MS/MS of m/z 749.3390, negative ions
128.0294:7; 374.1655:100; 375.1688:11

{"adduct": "[2M-H]-", "neutral_mass": "375.1729", "formula": "C18H25N5O2S", "fragments": "374.1655 C18H24N5O2S-, 128.0294 C4H6N3S-", "smiles": "CCc1nnc(NC(=O)NC2CN(Cc3ccccc3)CCC2CO)s1", "instrument": "Bruker timsTOF Pro 2", "collision_energy": "20 eV", "ccs": "291.6"}
